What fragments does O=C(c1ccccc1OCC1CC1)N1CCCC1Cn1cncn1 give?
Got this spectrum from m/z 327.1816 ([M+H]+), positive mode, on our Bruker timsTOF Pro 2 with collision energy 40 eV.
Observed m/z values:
204.103 = 1.00 C12H14NO2+
121.029 = 0.31 C7H5O2+
84.082 = 0.21 C5H10N+
258.150 = 0.12 C16H20NO2+
133.029 = 0.04 C8H5O2+
216.103 = 0.03 C13H14NO2+
91.055 = 0.02 C7H7+
147.081 = 0.02 C10H11O+
Collision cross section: 175.9
